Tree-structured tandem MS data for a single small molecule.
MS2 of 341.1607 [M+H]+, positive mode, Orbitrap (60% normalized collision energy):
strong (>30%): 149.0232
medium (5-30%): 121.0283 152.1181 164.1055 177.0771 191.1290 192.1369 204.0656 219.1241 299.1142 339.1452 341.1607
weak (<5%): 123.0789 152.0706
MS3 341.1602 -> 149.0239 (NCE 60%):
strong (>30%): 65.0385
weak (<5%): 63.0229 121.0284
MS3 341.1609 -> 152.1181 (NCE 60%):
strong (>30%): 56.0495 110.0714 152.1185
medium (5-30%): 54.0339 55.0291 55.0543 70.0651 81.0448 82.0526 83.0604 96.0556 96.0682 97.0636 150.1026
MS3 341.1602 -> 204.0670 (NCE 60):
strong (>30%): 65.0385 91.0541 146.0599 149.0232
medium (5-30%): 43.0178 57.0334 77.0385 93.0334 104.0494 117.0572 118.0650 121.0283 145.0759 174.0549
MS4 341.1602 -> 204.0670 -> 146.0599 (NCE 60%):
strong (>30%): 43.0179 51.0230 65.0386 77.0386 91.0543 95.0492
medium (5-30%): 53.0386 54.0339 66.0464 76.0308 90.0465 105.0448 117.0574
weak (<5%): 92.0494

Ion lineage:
C18H21N4O3+ -(C10H16N4)-> C8H5O3+
{"formula": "C18H20N4O3", "smiles": "Cc1nc(N2CCCC2)nc(C)c1NC(=O)c1ccc2c(c1)OCO2"}
